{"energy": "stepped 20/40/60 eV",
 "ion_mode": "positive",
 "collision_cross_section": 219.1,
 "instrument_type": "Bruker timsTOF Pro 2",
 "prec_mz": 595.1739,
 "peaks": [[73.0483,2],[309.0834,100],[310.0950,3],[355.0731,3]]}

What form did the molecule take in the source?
[2M+Na]+
So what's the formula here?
C13H13F3N2O2
